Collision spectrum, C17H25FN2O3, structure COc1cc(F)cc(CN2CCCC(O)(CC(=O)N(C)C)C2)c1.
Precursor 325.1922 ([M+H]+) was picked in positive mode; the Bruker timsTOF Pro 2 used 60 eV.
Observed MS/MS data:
Faint (0-5%): 124.0326 96.0818
Moderate (5-30%): 91.0554 83.0302 96.0378 95.0301
Intense (30-100%): 139.0560 109.0455
CCS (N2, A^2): 178.0
